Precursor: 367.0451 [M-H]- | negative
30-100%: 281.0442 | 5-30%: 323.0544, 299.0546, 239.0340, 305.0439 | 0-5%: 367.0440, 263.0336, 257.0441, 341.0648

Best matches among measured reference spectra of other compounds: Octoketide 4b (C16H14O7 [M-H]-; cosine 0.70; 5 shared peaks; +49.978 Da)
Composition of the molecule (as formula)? C19H12O8
Label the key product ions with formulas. 323.0544 C18H11O6-; 299.0546 C16H11O6-; 281.0442 C16H9O5-
Compound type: Benzenoids > Anthracenes > Anthracenecarboxylic acids and derivatives
Functional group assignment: carboxylic acid; ester; ketone; benzene ring
Connectivity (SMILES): C(C)(=O)Oc1cc(C(=O)O)cc2c1C(=O)c1c(OC(C)=O)cccc1C2=O
What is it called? Diacerein
Which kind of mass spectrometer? Orbitrap ID-X
Which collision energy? NCE 20
